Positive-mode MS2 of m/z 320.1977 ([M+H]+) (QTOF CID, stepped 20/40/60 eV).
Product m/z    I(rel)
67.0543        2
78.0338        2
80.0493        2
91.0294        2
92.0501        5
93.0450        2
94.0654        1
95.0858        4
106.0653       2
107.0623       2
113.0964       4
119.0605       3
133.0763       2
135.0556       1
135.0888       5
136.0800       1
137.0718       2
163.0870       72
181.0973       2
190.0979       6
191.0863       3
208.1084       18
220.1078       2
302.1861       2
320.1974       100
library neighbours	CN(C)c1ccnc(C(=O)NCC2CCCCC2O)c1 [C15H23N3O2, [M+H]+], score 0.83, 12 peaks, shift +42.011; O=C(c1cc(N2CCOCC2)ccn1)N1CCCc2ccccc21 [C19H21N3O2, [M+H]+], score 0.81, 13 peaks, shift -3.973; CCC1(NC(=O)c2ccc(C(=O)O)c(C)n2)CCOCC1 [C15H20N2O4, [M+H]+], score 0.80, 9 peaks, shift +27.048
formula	C17H25N3O3
smiles	CC1(CNC(=O)c2cc(N3CCOCC3)ccn2)CCCCO1
